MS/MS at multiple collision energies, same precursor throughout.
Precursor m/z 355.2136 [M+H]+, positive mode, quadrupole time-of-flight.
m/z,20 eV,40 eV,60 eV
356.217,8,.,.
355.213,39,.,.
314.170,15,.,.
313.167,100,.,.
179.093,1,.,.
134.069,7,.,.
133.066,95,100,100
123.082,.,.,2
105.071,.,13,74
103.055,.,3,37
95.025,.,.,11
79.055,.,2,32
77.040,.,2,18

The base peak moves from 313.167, C17H21N4O2+, at the lowest energy to 133.066, C9H9O+, at the highest.
Which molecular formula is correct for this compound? C20H26N4O2. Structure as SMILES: CCc1ccc(C(=O)N2CCN(C(=O)c3ccnn3C(C)C)CC2)cc1.
